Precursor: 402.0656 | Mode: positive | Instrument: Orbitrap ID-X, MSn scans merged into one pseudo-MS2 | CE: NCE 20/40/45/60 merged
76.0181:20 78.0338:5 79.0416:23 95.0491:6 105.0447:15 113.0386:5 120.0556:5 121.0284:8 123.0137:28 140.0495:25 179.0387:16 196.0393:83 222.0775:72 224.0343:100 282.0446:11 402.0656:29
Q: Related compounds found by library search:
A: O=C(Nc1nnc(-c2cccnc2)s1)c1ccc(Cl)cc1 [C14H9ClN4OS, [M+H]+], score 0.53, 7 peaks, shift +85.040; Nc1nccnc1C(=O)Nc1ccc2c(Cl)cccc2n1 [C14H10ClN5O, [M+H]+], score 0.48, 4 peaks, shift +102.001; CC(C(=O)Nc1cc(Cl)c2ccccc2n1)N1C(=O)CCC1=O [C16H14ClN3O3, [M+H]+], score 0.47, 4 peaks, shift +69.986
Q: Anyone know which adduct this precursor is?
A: [M+H]+
Q: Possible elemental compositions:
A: C20H11N5O3S (+0.2 ppm), C11H15Cl2F2N7O3 (+0.4 ppm), C10H15F4NO11 (+0.5 ppm); 100 CHNOPSFCl formulas within 5 ppm
Q: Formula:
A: C20H11N5O3S
Q: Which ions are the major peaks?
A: 224.0343 C13H6NO3+, 196.0393 C12H6NO2+, 179.0387 C7H7N4S+, 120.0556 C6H6N3+, 105.0447 C6H5N2+, 79.0416 C5H5N+, 78.0338 C5H4N+, 76.0181 C5H2N+
Q: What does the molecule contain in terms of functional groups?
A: thioether; benzene ring; pyridine
Q: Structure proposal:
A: N=C1C(=Cc2coc3ccccc3c2=O)C(=O)N=C2SC(c3ccncc3)=NN12
